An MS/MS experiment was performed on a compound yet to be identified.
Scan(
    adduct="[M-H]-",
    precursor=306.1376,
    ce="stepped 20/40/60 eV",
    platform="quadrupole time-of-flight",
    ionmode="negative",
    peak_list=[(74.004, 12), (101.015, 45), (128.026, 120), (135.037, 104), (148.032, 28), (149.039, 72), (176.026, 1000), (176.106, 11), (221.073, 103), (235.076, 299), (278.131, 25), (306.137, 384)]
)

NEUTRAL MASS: 307.1445
PRECURSOR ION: C14H17FN5O2-
FORMULA: C14H18FN5O2
RDBE: 8
GROUPS: amide, benzene ring, aryl fluoride
SMILES: N(C(=O)COCC)c1ccc(-c2nnnn2C(C)C)c(F)c1
